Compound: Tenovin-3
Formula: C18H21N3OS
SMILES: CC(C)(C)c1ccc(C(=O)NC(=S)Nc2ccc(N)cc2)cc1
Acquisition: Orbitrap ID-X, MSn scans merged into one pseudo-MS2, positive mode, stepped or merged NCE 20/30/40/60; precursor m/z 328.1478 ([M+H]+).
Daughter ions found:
MID [5-30%]: 44.0132 [CH2NO+],66.0464,91.0542,105.0699,117.0699 [C9H9+],118.0777 [C9H10+],146.0727 [C10H10O+]
HIGH [30-100%]: 57.0699 [C4H9+],93.0573 [C6H7N+],151.0325 [C7H7N2S+],161.0962 [C11H13O+],178.1228 [C11H16NO+]
